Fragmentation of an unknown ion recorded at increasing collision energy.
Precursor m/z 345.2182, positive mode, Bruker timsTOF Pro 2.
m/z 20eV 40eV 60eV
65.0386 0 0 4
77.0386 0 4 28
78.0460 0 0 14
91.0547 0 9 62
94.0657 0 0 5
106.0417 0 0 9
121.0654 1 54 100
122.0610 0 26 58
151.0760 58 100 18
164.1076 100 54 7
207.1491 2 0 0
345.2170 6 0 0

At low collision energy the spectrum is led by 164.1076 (C10H14NO+); at high energy, 121.0654 (C8H9O+) takes over.
Question: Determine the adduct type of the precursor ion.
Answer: [M+H]+
Question: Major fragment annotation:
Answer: 164.1076 C10H14NO+; 151.0760 C9H11O2+; 122.0610 C7H8NO+; 121.0654 C8H9O+; 91.0547 C7H7+; 78.0460 C6H6+; 77.0386 C6H5+
Question: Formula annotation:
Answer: C20H28N2O3
Question: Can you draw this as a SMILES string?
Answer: COc1ccc(CN(C)C(=O)c2cc(C)n(C(C)C)c2C)c(OC)c1
